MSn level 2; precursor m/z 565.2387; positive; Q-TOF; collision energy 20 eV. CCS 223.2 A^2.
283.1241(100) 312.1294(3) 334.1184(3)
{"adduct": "[2M+H]+", "neutral_mass": "282.1168", "formula": "C17H15FN2O"}
